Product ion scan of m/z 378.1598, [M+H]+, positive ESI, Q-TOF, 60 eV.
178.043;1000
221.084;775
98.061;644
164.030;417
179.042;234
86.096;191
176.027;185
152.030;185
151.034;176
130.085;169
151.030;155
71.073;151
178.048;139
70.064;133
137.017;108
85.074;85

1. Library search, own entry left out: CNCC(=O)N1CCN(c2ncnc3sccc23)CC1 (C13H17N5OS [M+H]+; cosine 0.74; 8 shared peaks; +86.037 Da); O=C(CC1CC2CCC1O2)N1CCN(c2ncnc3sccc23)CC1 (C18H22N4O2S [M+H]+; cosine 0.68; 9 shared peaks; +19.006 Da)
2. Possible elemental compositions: C17H23N5O3S (+1.0 ppm), C12H24ClN9OS (+3.2 ppm), C19H27Cl2F2N (+9.7 ppm); 93 CHNOPSFCl formulas within 10 ppm
3. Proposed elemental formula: C17H23N5O3S
4. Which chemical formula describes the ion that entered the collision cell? C17H24N5O3S+
5. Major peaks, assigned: 178.043 C8H8N3S+, 176.027 C8H6N3S+, 164.030 C7H6N3S+, 152.030 C6H6N3S+, 130.085 C6H12NO2+, 98.061 C5H8NO+, 86.096 C5H12N+, 71.073 C4H9N+
6. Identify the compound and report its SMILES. COC(=O)NC(C(=O)N1CCN(c2nc3cccnc3s2)CC1)C(C)C
